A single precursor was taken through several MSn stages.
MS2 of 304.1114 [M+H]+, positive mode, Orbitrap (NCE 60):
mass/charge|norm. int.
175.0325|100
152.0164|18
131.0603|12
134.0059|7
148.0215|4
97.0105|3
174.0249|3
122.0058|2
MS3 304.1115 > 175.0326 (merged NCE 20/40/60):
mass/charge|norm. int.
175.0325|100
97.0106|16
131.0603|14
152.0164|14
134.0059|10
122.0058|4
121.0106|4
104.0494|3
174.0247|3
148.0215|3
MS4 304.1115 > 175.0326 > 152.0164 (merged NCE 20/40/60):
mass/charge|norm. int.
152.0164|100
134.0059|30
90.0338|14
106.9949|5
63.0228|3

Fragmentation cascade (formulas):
C15H18N3O2S+ -(C6H11NO2)-> C9H7N2S+
Neutral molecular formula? C15H17N3O2S. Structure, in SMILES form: O=C(NCc1nccnc1-c1ccsc1)OC1CCCC1.
